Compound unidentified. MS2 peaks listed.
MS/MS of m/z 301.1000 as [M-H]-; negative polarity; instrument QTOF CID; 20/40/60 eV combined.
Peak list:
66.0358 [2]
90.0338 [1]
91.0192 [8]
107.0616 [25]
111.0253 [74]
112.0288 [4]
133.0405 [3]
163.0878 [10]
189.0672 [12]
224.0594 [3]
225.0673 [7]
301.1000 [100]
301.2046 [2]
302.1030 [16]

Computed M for [M-H]-: 301.1000 + 1.0073 = 302.1073
Of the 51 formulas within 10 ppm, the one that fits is C16H15FN2O3 (+2.0 ppm, RDBE 10).
Interpreting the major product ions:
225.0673 C13H9N2O2-, loss of C3H5FO
189.0672 C10H9N2O2-, loss of C6H5FO
163.0878 C9H11N2O-, loss of C7H3FO2
111.0253 C6H4FO-, loss of C10H10N2O2
107.0616 C6H7N2-, loss of C10H7FO3
91.0192 C6H3O-, loss of C10H11FN2O2
Give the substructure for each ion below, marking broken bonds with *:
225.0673 *Nc1cccc(NC(=O)c2ccc(O)cc2*)c1
189.0672 *C(=O)Nc1cccc(NC(=O)CC)c1
163.0878 *Nc1cccc(NC(=O)CC)c1
111.0253 *c1ccc(O)cc1F
We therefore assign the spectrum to CCC(=O)Nc1cccc(NC(=O)c2ccc(O)cc2F)c1, a compound of formula C16H15FN2O3.
